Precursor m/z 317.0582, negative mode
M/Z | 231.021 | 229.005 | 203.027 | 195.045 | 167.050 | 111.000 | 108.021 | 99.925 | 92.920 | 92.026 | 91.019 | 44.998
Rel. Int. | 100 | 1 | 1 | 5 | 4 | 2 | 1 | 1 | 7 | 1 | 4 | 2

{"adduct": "[M-H]-", "formula": "C17H15ClO4", "fragments": "231.021 C13H8ClO2-; 195.045 C13H7O2-; 91.019 C6H3O-", "groups": "carboxylic acid, ketone, benzene ring, aryl chloride", "smiles": "CC(C)(Oc1ccc(C(=O)c2ccc(Cl)cc2)cc1)C(=O)O", "name": "Fenofibric acid", "instrument": "Orbitrap ID-X", "collision_energy": "NCE 60"}
